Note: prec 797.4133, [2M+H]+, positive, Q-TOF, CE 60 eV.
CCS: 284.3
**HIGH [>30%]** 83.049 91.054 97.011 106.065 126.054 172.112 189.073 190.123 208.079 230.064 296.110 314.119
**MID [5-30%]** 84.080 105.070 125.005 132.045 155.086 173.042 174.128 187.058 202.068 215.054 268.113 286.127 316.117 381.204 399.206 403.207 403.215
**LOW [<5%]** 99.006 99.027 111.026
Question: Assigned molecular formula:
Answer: C23H30N2O2S
Question: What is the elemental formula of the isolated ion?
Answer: C46H61N4O4S2+
Question: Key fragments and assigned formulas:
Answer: 230.064 C13H12NOS+, 208.079 C11H14NOS+, 190.123 C12H16NO+, 172.112 C12H14N+, 126.054 C6H8NO2+, 97.011 C5H5S+, 91.054 C7H7+, 83.049 C5H7O+
Question: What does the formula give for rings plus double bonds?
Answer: 10
Question: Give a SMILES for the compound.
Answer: O=C(c1ccc(CN2CCCCC2)s1)N(Cc1ccccc1)CC1(CO)CC1
